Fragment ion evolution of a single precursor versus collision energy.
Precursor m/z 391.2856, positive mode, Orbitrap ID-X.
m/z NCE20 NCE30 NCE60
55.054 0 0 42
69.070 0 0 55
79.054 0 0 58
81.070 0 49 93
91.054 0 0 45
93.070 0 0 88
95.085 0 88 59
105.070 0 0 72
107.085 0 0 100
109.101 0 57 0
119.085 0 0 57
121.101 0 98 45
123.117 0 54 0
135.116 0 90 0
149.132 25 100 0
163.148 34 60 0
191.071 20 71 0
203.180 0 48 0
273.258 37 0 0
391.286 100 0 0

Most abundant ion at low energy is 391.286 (C24H39O4+); at high energy it is 107.085 (C8H11+).
- Ion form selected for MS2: [M+H-H2O]+
- Annotate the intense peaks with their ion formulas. 273.258 C20H33+; 203.180 C15H23+; 163.148 C12H19+; 149.132 C11H17+; 135.116 C10H15+; 123.117 C9H15+; 121.101 C9H13+; 119.085 C9H11+
- what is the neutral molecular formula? C24H40O5
- Classification: Diterpenoids
- Title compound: 4-((5-(6-Hydroxy-5,5,8a-trimethyl-2-methylenedecahydro-1-naphthalenyl)-3-methylpentyl)oxy)-4-oxobutanoic acid
- Structure, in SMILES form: C=C1CCC2C(C)(C)C(O)CCC2(C)C1CCC(C)CCOC(=O)CCC(=O)O
